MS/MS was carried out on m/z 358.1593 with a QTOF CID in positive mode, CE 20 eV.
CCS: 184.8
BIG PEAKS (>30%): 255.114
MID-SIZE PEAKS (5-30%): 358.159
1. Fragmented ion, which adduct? [M+H]+
2. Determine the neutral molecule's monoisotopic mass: 357.1511
3. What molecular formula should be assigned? C19H23N3O2S
4. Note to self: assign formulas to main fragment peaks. 255.114 C15H15N2O2+
5. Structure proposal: Cc1c(NC(=O)C2(C#N)CCCC2)cccc1C(=O)N1CCSCC1
